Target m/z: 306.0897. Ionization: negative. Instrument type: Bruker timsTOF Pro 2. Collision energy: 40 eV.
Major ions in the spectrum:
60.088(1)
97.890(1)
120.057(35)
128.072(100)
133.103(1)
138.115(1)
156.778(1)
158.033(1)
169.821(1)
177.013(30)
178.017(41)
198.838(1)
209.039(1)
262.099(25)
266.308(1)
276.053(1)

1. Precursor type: [M-H]-
2. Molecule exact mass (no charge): 307.0975
3. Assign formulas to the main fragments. 262.099 C15H17ClNO-, 178.017 C10H7ClO-, 177.013 C10H6ClO-, 128.072 C6H10NO2-
4. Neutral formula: C16H18ClNO3
5. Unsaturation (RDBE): 8
6. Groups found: carboxylic acid, amide, benzene ring, piperidine, aryl chloride
7. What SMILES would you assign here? C1(c2cccc(Cl)c2)CC1C(=O)N1CCC(C(=O)O)CC1
